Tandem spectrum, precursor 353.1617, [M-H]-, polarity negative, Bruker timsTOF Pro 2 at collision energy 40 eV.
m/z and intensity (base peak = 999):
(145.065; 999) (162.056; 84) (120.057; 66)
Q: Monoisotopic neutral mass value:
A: 354.1692
Q: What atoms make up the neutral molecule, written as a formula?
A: C19H22N4O3
Q: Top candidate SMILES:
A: Cc1cc2cc(C(=O)N(C)CC3OCCC3c3ncn[nH]3)oc2cc1C
Q: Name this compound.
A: N,5,6-trimethyl-N-{[(2S,3S)-3-(1H-1,2,4-triazol-5-yl)oxolan-2-yl]methyl}-1-benzofuran-2-carboxamide
